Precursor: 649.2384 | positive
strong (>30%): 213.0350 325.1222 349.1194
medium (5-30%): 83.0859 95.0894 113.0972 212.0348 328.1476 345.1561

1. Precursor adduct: [2M+H]+
2. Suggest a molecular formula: C15H20N2O4S
3. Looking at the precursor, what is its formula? C30H41N4O8S2+
4. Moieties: sulfonamide; benzene ring
5. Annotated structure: CC(NS(=O)(=O)Cc1noc2ccccc12)C1CCOCC1
6. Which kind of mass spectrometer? Bruker timsTOF Pro 2
7. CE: 40 eV
8. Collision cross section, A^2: 236.7
